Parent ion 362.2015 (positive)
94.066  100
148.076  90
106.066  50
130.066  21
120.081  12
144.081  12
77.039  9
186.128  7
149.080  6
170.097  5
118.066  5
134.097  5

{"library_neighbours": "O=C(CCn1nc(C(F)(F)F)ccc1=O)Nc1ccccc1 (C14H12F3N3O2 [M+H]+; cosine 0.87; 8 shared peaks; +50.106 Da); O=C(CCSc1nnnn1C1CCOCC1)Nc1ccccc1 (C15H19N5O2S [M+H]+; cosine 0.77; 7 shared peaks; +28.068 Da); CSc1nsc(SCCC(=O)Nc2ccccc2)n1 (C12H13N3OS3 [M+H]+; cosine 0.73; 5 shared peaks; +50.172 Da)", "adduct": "[M+H]+", "candidate_formulas": "C19H33Cl2NO (+0.8 ppm), C18H27N5OS (+1.6 ppm), C14H27N5O6 (-5.3 ppm), C18H24FN5O2 (+7.8 ppm); 38 CHNOPSFCl formulas within 10 ppm", "formula": "C18H27N5OS", "smiles": "CCn1nnnc1SCCC(=O)Nc1c(C(C)C)cccc1C(C)C", "name": "N-[2,6-bis(propan-2-yl)phenyl]-3-[(1-ethyl-1H-1,2,3,4-tetrazol-5-yl)sulfanyl]propanamide", "instrument": "Bruker timsTOF Pro 2", "collision_energy": "60 eV", "ccs": "189.7"}
